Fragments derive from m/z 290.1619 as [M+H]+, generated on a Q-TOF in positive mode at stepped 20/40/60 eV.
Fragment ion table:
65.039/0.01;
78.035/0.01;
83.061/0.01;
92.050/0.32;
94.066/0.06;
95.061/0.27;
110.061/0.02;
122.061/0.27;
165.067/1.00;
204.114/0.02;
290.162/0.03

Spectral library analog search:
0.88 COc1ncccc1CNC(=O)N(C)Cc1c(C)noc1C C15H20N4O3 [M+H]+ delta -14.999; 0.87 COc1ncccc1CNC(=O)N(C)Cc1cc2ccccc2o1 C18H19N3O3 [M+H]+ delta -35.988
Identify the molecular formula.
C14H19N5O2
Functional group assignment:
methoxy, urea, pyridine, pyrazole
Chemical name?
1-[(2-methoxypyridin-3-yl)methyl]-3-methyl-3-[(1-methyl-1H-pyrazol-4-yl)methyl]urea
SMILES:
COc1ncccc1CNC(=O)N(C)Cc1cnn(C)c1
